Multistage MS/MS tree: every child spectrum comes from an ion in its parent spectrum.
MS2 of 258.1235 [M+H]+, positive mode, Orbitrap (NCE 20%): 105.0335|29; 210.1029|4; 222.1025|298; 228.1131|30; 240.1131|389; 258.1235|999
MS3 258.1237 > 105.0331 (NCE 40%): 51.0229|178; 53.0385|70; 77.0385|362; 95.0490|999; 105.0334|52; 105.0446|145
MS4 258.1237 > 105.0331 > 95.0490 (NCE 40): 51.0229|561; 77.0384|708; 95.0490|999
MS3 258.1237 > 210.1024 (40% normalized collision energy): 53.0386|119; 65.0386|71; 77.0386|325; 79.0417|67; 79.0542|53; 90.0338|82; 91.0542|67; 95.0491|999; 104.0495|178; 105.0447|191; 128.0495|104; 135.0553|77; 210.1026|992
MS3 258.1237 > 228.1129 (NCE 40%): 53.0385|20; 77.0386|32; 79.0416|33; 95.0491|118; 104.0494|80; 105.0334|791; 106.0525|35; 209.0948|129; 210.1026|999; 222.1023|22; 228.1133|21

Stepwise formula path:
C14H16N3O2+ -(C7H11N3O)-> C7H5O+
C14H16N3O2+ -(CH4O2)-> C13H12N3+
C14H16N3O2+ -(CH2O)-> C13H14N3O+
FORMULA	C14H15N3O2
SMILES	O=C(Nc1cc(C2CCCO2)n[nH]1)c1ccccc1
